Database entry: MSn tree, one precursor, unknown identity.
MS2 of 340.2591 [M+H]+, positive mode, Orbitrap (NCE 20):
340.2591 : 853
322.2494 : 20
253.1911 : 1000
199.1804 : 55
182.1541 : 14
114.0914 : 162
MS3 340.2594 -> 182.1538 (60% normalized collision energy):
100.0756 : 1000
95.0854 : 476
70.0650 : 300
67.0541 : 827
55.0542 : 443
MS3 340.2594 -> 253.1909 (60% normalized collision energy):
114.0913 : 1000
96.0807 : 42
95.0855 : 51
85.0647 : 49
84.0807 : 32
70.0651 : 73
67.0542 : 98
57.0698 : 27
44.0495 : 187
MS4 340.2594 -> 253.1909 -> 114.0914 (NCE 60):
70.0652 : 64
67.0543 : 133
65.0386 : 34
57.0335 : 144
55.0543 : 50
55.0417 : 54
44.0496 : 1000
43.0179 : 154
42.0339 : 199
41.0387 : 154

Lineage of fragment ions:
C18H34N3O3+ -(C7H14N2O2)-> C11H20NO+
C18H34N3O3+ -(C4H9NO)-> C14H25N2O2+ -(C8H13NO)-> C6H12NO+
FORMULA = C18H33N3O3
SMILES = O=C(CN1CCCC1CO)NCC1(N2CCOCC2)CCCCC1
